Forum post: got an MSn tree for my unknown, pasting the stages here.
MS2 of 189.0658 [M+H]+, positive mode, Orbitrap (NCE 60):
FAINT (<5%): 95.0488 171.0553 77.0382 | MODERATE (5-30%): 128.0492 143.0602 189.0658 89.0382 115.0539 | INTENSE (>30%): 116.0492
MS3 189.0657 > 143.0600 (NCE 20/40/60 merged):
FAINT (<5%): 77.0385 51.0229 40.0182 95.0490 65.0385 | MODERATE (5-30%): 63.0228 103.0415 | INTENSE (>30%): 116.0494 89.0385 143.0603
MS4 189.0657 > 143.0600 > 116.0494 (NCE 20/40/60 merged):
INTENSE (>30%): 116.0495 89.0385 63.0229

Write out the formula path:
C10H9N2O2+ -(CH2O2)-> C9H7N2+ -(CHN)-> C8H6N+
Formula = C10H8N2O2
Class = Azoles
Smiles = O=C(O)c1cnc(-c2ccccc2)[nH]1
